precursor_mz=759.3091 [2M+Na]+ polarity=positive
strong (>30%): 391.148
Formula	C18H20N6O3
Precursor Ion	C36H40N12NaO6+
Instrument	Bruker timsTOF Pro 2
Collision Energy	stepped 20/40/60 eV
Ccs	248.3
